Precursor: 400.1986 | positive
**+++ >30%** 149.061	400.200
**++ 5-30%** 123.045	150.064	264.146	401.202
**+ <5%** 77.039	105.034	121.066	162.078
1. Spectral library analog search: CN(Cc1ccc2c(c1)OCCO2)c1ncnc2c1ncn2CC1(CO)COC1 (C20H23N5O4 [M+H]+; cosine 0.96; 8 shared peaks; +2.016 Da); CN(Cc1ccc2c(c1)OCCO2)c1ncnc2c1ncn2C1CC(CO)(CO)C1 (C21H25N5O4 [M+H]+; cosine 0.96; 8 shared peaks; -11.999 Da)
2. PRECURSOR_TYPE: [M+H]+
3. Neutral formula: C20H25N5O4
4. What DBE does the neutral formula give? 11
5. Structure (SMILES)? CN(Cc1ccc2c(c1)OCCO2)c1ncnc2c1ncn2CC(C)(CO)CO
6. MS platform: Bruker timsTOF Pro 2
7. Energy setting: stepped 20/40/60 eV
8. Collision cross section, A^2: 198.9
